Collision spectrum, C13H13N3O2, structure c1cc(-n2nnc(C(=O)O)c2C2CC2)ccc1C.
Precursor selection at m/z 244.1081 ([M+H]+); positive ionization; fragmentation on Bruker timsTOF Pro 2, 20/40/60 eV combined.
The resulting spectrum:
m/z (Th)  intensity (%)
158.097  100
91.055  39
154.066  39
170.097  37
155.073  31
128.062  19
143.080  13
226.098  11
CCS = 154.2
